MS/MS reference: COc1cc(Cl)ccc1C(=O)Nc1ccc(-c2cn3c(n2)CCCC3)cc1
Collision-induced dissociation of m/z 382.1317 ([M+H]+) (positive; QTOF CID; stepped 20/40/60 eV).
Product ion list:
High, 30-100% at m/z 213.126, 240.114 [C14H14N3O+], 382.133 [C21H21ClN3O2+].
Mid, 5-30% at m/z 169.006 [C8H6ClO2+], 186.115 [C12H14N2+], 366.101 [C20H17ClN3O2+], 367.107 [C20H18ClN3O2+].
Low, 0-5% at m/z 198.067 [C11H8N3O+], 212.118 [C13H14N3+].
CCS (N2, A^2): 203.5
